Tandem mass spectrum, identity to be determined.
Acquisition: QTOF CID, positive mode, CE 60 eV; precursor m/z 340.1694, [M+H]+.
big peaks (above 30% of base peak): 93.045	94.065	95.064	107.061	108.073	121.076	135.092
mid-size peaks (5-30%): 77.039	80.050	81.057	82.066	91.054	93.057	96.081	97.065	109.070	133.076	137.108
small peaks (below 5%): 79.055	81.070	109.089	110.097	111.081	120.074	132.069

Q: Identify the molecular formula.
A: C16H25N3O3S
Q: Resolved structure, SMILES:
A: Cn1nc2c(c1S(=O)(=O)N1CC3(C)COCC3(C)C1)CCCC2
